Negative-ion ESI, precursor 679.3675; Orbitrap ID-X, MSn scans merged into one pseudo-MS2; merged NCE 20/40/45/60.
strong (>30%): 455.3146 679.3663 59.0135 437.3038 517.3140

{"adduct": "[M-H]-", "formula": "C36H56O12", "diagnostic_ions": "59.0135 = acetate or sugar cross-ring ion", "rdbe": "9", "class": "Lipids and lipid-like molecules > Prenol lipids > Triterpenoids", "np_class": "Terpenoids / Triterpenoids", "smiles": "CC1(C)CCC2(C(=O)OC3OC(CO)C(O)C(O)C3O)CCC3(C)C(=CCC4C5(C)CC(O)C(O)C(C)(C(=O)O)C5CCC43C)C2C1O", "name": "Bartogenic acid 28-O-b-D-glucopyranosyl", "reported_from": "Quercus robur, Barringtonia acutangula"}
